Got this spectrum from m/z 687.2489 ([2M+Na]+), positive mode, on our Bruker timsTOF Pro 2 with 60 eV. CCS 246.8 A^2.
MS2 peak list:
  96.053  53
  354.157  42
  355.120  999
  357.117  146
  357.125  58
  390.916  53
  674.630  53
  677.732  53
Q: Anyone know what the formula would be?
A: C18H21ClN2O2
Q: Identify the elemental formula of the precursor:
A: C36H42Cl2N4NaO4+
